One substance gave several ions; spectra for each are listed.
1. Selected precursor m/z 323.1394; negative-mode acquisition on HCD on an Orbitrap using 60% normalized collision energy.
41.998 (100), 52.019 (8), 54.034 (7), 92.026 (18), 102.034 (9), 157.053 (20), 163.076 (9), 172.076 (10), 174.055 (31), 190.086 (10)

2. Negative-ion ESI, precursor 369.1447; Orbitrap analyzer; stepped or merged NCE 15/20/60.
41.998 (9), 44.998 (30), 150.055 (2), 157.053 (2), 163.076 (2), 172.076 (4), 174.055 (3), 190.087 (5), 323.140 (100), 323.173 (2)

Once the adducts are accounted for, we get 324.1467 from 323.1394 as [M-H]-, 324.1465 from 369.1447 as [M+HCOO]-.
1. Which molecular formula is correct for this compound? C19H20N2O3
2. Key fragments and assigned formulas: from the [M-H]- precursor, 190.086 C11H12NO2-; 174.055 C10H8NO2-; 157.053 C10H7NO-; 92.026 C6H4O-; 41.998 CNO-
3. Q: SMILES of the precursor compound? COc1cccc(C(=O)NC2CCC(=O)NC2c2ccccc2)c1
4. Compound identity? rac-3-methoxy-N-[(2R,3S)-6-oxo-2-phenylpiperidin-3-yl]benzamide
